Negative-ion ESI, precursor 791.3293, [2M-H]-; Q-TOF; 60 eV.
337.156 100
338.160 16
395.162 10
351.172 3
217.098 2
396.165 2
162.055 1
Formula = C22H24N2O5
Fragments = 395.162 C22H23N2O5-, 351.172 C21H23N2O3-, 337.156 C20H21N2O3-
Smiles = Cc1ccc(N2CCCC2=O)c(C(=O)NCCc2ccc(OCC(=O)O)cc2)c1
